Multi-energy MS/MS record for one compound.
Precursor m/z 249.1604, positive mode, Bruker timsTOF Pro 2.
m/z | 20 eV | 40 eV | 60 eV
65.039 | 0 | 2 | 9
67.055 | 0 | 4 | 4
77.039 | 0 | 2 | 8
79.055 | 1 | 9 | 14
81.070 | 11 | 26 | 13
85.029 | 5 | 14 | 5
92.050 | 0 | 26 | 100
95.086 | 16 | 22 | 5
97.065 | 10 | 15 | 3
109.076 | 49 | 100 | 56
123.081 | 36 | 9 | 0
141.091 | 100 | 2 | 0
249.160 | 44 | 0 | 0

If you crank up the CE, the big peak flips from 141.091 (C8H13O2+) to 92.050 (C6H6N+).
{"adduct": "[M+H]+", "formula": "C14H20N2O2", "smiles": "Cc1ccnc(NC(=O)CCC2CCCCO2)c1"}
